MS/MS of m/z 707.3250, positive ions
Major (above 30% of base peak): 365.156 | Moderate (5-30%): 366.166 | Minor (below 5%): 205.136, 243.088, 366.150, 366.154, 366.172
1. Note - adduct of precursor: [2M+Na]+
2. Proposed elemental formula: C18H22N4O3
3. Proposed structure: C1CCC(n2cc(C)cn2)CN1C(=O)c1ccc(OCC(N)=O)cc1
4. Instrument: Bruker timsTOF Pro 2
5. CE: 40 eV
6. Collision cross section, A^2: 264.6
